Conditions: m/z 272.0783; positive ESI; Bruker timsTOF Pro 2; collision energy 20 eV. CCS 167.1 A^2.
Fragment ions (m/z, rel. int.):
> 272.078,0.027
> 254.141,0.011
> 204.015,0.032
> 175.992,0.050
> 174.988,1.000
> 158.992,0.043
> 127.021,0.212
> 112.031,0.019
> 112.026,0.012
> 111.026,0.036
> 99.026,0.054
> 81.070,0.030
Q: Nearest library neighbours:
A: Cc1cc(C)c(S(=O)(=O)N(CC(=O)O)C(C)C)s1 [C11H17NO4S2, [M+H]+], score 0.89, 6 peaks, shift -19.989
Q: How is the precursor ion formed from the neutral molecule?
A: [M+H-CH3OH]+
Q: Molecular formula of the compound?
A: C13H21NO3S2
Q: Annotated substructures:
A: methoxy, sulfonamide, thiophene
Q: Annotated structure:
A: COC1CCCCC1NS(=O)(=O)c1cc(C)c(C)s1
